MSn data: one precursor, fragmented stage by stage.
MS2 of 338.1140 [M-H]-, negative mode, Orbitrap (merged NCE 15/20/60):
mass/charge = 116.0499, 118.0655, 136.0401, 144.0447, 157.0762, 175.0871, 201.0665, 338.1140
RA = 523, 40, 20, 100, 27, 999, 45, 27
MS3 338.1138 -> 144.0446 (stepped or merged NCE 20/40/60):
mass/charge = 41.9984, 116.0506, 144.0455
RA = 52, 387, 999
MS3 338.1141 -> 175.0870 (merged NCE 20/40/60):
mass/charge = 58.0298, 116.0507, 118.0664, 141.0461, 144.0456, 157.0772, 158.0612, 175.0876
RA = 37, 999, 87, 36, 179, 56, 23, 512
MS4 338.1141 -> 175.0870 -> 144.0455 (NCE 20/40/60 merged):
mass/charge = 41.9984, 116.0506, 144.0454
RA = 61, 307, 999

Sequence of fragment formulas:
C18H16N3O4- -(C9H10N2O3)-> C9H6NO-
C18H16N3O4- -(C8H5NO3)-> C10H11N2O- -(CH5N)-> C9H6NO-
{"formula": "C18H17N3O4", "smiles": "CNC(=O)C1Cc2ccccc2N1C(=O)Nc1ccc2c(c1)OCO2"}
